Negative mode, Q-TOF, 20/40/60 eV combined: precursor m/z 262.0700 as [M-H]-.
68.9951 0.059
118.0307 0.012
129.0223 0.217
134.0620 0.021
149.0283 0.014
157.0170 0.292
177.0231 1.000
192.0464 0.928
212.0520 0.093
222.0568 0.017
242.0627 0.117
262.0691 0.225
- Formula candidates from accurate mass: C11H12F3NO3 (+1.3 ppm), C8H13N3O7 (+7.3 ppm), C6H15F2N3O4S (+8.1 ppm), C9H12ClF2N5 (+8.9 ppm); 22 CHNOPSFCl formulas within 10 ppm
- What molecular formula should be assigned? C11H12F3NO3
- Can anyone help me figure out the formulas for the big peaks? 242.0627 C11H10F2NO3-; 212.0520 C10H8F2NO2-; 192.0464 C10H7FNO2-
- Enter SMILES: COc1ccc(C(NC(=O)CO)C(F)(F)F)cc1
